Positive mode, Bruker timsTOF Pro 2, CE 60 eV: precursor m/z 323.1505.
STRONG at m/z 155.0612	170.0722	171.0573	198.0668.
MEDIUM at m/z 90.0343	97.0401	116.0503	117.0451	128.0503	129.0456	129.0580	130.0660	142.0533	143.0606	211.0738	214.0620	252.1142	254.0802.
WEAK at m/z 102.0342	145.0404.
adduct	[M+H]+
neutral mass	322.1430
precursor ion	C18H19N4O2+
formula	C18H18N4O2
groups	benzene ring; pyrimidine
smiles	c1cnc(Oc2ccc(-c3noc(CCC4CCC4)n3)cc2)nc1
